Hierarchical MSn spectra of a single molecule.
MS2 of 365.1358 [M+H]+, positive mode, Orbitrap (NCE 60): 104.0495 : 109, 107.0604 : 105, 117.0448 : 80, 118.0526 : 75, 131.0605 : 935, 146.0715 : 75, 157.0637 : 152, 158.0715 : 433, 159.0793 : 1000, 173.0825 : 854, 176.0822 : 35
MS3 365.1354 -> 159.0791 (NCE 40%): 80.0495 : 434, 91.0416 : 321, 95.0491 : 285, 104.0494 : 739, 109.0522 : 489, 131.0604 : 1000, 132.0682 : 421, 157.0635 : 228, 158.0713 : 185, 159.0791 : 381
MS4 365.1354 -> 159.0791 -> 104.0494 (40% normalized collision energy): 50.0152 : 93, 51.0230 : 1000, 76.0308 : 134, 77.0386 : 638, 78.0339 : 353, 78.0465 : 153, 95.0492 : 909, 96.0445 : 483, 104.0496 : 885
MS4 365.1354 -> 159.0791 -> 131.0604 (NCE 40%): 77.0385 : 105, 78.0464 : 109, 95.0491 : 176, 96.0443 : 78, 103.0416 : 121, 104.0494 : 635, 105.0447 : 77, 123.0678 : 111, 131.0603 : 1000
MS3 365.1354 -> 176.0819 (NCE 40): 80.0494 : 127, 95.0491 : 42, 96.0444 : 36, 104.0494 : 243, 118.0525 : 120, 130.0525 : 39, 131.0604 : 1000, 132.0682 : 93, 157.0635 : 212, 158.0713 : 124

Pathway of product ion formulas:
C18H17N6O3+ -(C9H8N3O3)-> C9H9N3+ -(CH2N)-> C8H7N2+
C18H17N6O3+ -(C9H7N3O2)-> C9H10N3O+
Proposed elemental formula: C18H16N6O3. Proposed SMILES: O=C(CCc1nc(-c2ccco2)no1)NCc1ccnc(-n2ccnc2)c1.
